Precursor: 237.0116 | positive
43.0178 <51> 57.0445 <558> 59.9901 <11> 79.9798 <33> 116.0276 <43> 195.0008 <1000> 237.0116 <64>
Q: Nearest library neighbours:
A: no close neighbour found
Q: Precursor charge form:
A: [M+H]+
Q: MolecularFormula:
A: C5H8N4O3S2
Q: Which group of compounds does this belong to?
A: Thiadiazoles
Q: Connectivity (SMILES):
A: N(C(C)=O)=c1sc(S(N)(=O)=O)nn1C
Q: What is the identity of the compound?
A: methazolamide
Q: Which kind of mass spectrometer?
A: Orbitrap ID-X
Q: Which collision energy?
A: merged NCE 20/30/60
